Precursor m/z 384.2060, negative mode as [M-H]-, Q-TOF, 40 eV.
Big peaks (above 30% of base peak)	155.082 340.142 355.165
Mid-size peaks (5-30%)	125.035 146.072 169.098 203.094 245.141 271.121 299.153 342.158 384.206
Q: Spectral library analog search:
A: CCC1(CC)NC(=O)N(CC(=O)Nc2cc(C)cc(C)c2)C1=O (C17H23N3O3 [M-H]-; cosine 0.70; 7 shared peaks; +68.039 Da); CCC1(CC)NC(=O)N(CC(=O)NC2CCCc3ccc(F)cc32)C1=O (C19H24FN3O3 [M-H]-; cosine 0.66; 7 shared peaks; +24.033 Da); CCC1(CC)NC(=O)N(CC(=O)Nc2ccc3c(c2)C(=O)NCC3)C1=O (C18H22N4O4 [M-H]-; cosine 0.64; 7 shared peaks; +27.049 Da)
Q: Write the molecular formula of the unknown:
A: C20H27N5O3
Q: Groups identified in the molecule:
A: amide, imide, urea, benzene ring, imidazole
Q: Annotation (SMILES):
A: CCC1(CC)NC(=O)N(CC(=O)NCc2nc3ccccc3n2C(C)C)C1=O
